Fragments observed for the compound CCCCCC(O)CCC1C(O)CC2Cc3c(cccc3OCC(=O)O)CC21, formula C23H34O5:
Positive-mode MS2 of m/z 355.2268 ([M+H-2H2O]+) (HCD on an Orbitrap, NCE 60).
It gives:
<masses>55.0540 67.0539 81.0695 95.0851 128.0617 129.0695 131.0488 141.0695 145.0644 156.0565 157.0644 169.0645</masses>
<heights>37 92 69 64 28 39 26 35 100 45 54 34</heights>
<label>"C4H7+" "C5H7+" "C6H9+" "C7H11+" "C10H8+" "C10H9+" "C9H7O+" "C11H9+" "C10H9O+" "C11H8O+" "C11H9O+" "C12H9O+"</label>
